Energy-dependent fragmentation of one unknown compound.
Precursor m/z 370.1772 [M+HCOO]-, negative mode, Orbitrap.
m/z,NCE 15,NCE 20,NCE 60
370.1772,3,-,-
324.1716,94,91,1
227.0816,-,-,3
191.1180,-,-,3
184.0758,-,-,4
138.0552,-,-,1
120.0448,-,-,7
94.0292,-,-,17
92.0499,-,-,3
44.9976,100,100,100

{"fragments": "324.1716 C19H22N3O2-, 94.0292 C5H4NO-", "formula": "C19H23N3O2", "smiles": "O=C(NCc1ccccc1)c1ccc(=O)n(CCN2CCCC2)c1", "name": "N-BENZYL-6-OXO-1-[2-(PYRROLIDIN-1-YL)ETHYL]-1,6-DIHYDROPYRIDINE-3-CARBOXAMIDE"}
